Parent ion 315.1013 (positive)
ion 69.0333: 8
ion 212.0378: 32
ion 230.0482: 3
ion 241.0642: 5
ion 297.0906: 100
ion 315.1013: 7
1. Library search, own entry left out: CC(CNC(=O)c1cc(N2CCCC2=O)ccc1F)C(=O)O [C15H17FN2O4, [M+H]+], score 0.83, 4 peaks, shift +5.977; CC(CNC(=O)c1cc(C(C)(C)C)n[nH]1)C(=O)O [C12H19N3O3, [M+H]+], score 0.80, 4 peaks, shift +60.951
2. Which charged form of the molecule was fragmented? [M+H]+
3. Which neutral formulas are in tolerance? C12H24FO2PS2 (+0.3 ppm), C13H18N2O5S (+1.2 ppm), C15H15N4O2P (+2.4 ppm); 33 CHNOPSFCl formulas within 5 ppm
4. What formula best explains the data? C13H18N2O5S
5. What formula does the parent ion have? C13H19N2O5S+
6. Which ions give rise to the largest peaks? 297.0906 C13H17N2O4S+; 241.0642 C10H13N2O3S+; 230.0482 C9H12NO4S+; 212.0378 C9H10NO3S+; 69.0333 C4H5O+
7. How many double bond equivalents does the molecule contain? 6
8. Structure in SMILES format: CC(CNC(=O)c1cccc(S(=O)(=O)N(C)C)c1)C(=O)O
9. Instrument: Orbitrap ID-X
10. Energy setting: 15% (normalized)
